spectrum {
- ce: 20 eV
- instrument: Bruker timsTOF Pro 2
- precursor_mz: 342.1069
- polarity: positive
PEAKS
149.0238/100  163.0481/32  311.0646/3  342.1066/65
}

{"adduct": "[M+H]+", "formula": "C15H14F3N3O3", "fragments": "311.0646 C14H10F3N2O3+; 163.0481 C6H6F3N2+; 149.0238 C8H5O3+", "name": "N-methyl-N-{[1-(2,2,2-trifluoroethyl)-1H-imidazol-2-yl]methyl}-1,3-dioxaindane-5-carboxamide", "smiles": "CN(Cc1nccn1CC(F)(F)F)C(=O)c1ccc2c(c1)OCO2"}
